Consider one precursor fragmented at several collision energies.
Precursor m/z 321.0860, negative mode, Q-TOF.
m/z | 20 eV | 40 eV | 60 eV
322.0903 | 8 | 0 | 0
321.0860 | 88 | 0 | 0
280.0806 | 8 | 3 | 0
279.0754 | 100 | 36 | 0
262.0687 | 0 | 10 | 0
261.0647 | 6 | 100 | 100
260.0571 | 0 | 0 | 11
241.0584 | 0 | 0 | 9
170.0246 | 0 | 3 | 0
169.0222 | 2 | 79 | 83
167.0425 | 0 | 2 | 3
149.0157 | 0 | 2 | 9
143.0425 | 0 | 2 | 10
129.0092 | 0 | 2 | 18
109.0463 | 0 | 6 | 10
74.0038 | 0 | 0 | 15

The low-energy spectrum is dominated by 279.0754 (C14H10F3N2O-), the high-energy spectrum by 261.0647 (C14H8F3N2-).
adduct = [M-H]-
fragments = 279.0754 C14H10F3N2O-, 261.0647 C14H8F3N2-, 260.0571 C14H7F3N2-, 169.0222 C7H3F2N2O-, 109.0463 C7H6F-
formula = C16H13F3N2O2
name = N-(2-acetamido-4,5-difluorophenyl)-4-fluoro-2-methylbenzamide
smiles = Fc1cc(NC(=O)c2ccc(F)cc2C)c(NC(C)=O)cc1F
